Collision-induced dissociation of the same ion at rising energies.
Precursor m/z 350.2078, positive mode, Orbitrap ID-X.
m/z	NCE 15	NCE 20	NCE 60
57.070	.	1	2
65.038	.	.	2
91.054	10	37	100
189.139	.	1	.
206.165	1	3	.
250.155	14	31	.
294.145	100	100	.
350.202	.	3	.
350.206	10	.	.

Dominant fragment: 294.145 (C14H20N3O4+) at low energy, 91.054 (C7H7+) at high energy.
ADDUCT	[M+H]+
FRAGMENTS	294.145 C14H20N3O4+, 250.155 C13H20N3O2+, 91.054 C7H7+
FORMULA	C18H27N3O4
SMILES	CC(C)(C)OC(=O)N1CCC(NC(=O)OCc2ccccc2)C(N)C1
